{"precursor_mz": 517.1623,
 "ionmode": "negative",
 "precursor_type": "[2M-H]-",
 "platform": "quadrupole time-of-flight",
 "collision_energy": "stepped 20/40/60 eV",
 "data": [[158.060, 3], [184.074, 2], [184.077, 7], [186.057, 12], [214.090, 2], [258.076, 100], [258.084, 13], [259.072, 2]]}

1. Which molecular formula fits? C14H13NO4
2. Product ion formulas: 258.076 C14H12NO4-, 186.057 C11H8NO2-, 184.077 C12H10NO-
3. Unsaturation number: 9
4. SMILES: O=C(O)CCc1ccc(NC(=O)c2ccoc2)cc1
5. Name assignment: 3-[4-(furan-3-amido)phenyl]propanoic acid
